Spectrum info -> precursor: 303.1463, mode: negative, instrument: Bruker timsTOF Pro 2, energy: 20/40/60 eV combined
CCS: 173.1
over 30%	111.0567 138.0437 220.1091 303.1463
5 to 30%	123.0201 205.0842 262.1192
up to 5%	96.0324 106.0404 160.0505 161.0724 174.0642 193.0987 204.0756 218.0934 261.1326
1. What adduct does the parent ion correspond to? [M-H]-
2. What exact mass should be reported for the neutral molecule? 304.1535
3. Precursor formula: C15H19N4O3-
4. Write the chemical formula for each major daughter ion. 138.0437 C6H6N2O2-; 123.0201 C5H3N2O2-; 111.0567 C5H7N2O-
5. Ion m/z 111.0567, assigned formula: C5H7N2O-
6. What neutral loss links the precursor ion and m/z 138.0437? C9H13N2O
7. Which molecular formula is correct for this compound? C15H20N4O3
8. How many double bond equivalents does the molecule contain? 8
9. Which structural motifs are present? amide, pyrazole
10. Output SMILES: Cc1noc(C)c1NC(=O)C1CCCOC1c1cnn(C)c1
